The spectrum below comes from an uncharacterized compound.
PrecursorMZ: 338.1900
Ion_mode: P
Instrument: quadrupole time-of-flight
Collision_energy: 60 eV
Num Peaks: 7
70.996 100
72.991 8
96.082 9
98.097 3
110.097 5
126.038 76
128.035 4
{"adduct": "[M+H]+", "formula": "C17H27N3O2S", "groups": "amide; tertiary amine; piperidine; thiazole", "smiles": "CCc1nc(CN2CCC(CNC(=O)C3CCOC3)CC2)cs1"}
